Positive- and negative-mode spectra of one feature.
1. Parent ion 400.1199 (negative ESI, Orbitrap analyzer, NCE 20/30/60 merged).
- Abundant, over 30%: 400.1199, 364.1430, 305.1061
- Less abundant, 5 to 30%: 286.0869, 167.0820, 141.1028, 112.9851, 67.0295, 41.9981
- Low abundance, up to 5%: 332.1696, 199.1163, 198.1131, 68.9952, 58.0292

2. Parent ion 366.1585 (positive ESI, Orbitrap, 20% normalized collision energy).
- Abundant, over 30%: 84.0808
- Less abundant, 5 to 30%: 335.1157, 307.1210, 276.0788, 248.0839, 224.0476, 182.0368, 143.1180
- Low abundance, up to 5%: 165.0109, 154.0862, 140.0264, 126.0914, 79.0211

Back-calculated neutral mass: 365.1505 from 400.1199 as [M+Cl]-; 365.1512 from 366.1585 as [M+H]+.
Question: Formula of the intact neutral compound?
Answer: C18H24ClN3O3
Question: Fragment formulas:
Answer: from the [M+Cl]- precursor, 364.1430 C18H23ClN3O3-, 305.1061 C16H18ClN2O2-, 167.0820 C8H11N2O2-, 141.1028 C7H13N2O-, 41.9981 CNO-
Question: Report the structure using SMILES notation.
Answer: CNC(=O)C1(NC(=O)CC(NC(C)=O)c2ccc(Cl)cc2)CCCC1
Question: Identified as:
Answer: 1-[3-(4-chlorophenyl)-3-acetamidopropanamido]-N-methylcyclopentane-1-carboxamide
